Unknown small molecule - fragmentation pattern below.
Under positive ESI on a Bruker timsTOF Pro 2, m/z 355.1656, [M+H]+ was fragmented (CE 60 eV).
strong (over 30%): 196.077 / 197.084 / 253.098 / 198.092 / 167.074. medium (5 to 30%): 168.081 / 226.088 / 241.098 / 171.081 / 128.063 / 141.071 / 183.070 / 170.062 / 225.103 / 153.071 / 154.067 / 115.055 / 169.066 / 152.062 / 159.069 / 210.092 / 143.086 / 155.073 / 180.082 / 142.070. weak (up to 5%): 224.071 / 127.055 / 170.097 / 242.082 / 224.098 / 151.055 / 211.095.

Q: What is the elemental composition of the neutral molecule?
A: C20H22N2O4
Q: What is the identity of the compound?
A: 3-{1-[5-(2,3-dihydro-1-benzofuran-5-yl)pyridin-3-yl]-N-(propan-2-yl)formamido}propanoic acid
Q: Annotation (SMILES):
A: C(C)(C)N(CCC(=O)O)C(=O)c1cncc(-c2ccc3c(c2)CCO3)c1
